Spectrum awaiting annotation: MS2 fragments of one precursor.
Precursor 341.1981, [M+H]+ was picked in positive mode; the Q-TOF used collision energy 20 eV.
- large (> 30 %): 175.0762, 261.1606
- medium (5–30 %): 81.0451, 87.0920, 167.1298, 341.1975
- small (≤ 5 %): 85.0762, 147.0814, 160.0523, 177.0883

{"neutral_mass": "340.1899", "precursor_ion": "C19H25N4O2+", "fragments": "261.1606 C15H21N2O2+; 175.0762 C11H11O2+; 167.1298 C8H15N4+; 87.0920 C4H11N2+; 81.0451 C4H5N2+", "formula": "C19H24N4O2", "rdbe": "10", "groups": "amide, methoxy, tertiary amine, benzene ring, piperazine, pyrazole", "name": "rac-1-[(1R,2R)-2-(4-methoxyphenyl)cyclopropanecarbonyl]-4-[(1H-pyrazol-4-yl)methyl]piperazine", "smiles": "COc1ccc(C2CC2C(=O)N2CCN(Cc3cn[nH]c3)CC2)cc1"}
